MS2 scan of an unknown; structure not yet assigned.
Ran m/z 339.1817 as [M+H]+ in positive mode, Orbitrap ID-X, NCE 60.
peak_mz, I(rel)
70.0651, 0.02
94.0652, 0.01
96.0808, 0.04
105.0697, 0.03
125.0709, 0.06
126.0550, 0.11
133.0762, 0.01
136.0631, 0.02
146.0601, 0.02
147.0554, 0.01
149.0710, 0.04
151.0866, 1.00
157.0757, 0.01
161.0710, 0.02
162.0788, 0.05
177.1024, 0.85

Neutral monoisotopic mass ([M+H]+): 339.1817 - 1.0073 = 338.1744 Da
Got 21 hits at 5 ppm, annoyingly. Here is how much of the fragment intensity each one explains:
C19H22N4O2 +0.4 ppm, 100%
C9H20F2N10O2 +1.6 ppm, 96%
C16H23FN4O3 -2.9 ppm, 100%
C17H27N2O3P -4.5 ppm, 100%
C18H27ClN2O2 -5.0 ppm, 100%
Tied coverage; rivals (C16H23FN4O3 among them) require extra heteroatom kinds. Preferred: C19H22N4O2, +0.4 ppm, RDBE 11.
Fragment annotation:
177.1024 C10H13N2O+, loss of C9H10N2O
162.0788 C9H10N2O+, loss of C10H13N2O
151.0866 C8H11N2O+, loss of C11H12N2O
149.0710 C8H9N2O+, loss of C11H14N2O
125.0709 C6H9N2O+, loss of C13H14N2O
96.0808 C6H10N+, loss of C13H13N3O2
Q: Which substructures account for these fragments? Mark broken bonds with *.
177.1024 *CCN(CC*)c1cc(OC)ccn1
125.0709 *N(*)c1cc(OC)ccn1
Answer: C19H22N4O2, COc1ccnc(N2CCN(C(C)c3nc4ccccc4o3)CC2)c1
